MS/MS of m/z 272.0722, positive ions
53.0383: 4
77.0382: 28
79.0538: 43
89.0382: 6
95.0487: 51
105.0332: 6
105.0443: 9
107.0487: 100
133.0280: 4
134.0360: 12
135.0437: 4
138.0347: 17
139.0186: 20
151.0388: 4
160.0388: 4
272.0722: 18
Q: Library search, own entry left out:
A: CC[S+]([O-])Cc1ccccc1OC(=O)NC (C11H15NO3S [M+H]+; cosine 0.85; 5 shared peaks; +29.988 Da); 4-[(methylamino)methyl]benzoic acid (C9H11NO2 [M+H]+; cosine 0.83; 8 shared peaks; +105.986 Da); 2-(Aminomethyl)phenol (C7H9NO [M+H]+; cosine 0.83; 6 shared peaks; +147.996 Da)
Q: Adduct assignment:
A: [M+H]+
Q: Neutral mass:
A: 271.0645
Q: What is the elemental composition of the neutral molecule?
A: C15H10FNO3
Q: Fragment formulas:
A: 160.0388 C9H6NO2+, 95.0487 C6H7O+, 77.0382 C6H5+
Q: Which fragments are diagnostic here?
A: 77.0382 = phenyl
Q: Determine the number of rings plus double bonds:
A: 11
Q: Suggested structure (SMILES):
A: C=Cc1cc(O)cc2nc(-c3ccc(O)c(F)c3)oc12
Q: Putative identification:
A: Prinaberel
Q: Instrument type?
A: Orbitrap ID-X
Q: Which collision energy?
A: NCE 60
